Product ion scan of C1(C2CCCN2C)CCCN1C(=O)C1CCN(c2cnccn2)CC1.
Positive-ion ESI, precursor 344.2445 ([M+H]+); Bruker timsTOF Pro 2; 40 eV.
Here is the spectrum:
190.0983 100 C10H12N3O+
162.1035 50 C9H12N3+
344.2462 44 C19H30N5O+
108.0566 31 C5H6N3+
301.2036 26 C17H25N4O+
124.1130 10 C8H14N+
155.1551 10 C9H19N2+
134.0719 5 C7H8N3+
79.0554 5 C6H7+
